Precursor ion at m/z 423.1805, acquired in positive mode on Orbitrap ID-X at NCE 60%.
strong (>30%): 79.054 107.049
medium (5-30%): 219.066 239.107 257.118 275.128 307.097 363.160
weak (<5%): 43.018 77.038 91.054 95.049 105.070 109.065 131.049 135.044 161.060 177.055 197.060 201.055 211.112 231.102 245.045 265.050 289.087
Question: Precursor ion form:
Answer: [M+H]+
Question: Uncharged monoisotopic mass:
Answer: 422.1729
Question: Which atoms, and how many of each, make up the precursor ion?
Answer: C25H27O6+
Question: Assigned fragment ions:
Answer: 363.160 C23H23O4+, 307.097 C19H15O4+, 275.128 C16H19O4+, 257.118 C16H17O3+, 239.107 C16H15O2+, 219.066 C12H11O4+, 91.054 C7H7+, 79.054 C6H7+
Question: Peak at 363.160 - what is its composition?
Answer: C23H23O4+
Question: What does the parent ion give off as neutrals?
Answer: C2H4O2 (acetic acid) to 363.160
Question: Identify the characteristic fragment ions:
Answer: 91.054 = benzyl/tropylium
Question: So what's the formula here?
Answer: C25H26O6
Question: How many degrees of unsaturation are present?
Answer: 13
Question: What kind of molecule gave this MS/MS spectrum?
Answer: Benzopyrans / 1-benzopyrans
Question: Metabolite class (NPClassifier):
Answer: Shikimates and Phenylpropanoids > Coumarins > Pyranocoumarins
Question: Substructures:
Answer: carboxylic acid; ketone; phenol; benzene ring
Question: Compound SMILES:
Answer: CC1Oc2c(c(O)c3c(c2C(CC(=O)O)c2ccccc2)OC(C)(C)C=C3)C(=O)C1C
Question: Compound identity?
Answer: 3-[(7S,8S)-5-hydroxy-2,2,7,8-tetramethyl-6-oxo-7,8-dihydropyrano[3,2-g]chromen-10-yl]-3-phenylpropanoic acid
